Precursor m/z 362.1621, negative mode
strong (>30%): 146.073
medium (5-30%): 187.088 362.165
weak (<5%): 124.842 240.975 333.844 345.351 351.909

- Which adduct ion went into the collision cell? [M-H]-
- Which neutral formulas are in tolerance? C12H22F5N5O2 (0.0 ppm), C20H21N5O2 (-0.4 ppm), C15H21F4N5O (+3.2 ppm), C19H26ClN3O2 (-5.4 ppm), C16H27ClFN3O3 (-8.6 ppm); 51 CHNOPSFCl formulas within 10 ppm
- Formula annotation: C20H21N5O2
- Annotated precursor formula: C20H20N5O2-
- Fragment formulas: 187.088 C11H11N2O-, 146.073 C8H8N3-
- How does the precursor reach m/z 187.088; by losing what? C9H9N3O
- Unsaturation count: 13
- Predicted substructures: amide, benzene ring, pyridine, pyrrolidine, pyrazole
- Can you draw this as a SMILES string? Cc1nn(C)c2ncc(C(=O)Nc3cccc(C(=O)N4CCCC4)c3)cc12
- MS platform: Bruker timsTOF Pro 2
- Collision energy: 40 eV
- Collision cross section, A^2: 204.1
